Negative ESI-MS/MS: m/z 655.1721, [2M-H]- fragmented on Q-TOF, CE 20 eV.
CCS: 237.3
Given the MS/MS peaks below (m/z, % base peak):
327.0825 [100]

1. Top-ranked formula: C14H17FN2O4S
2. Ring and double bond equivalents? 7
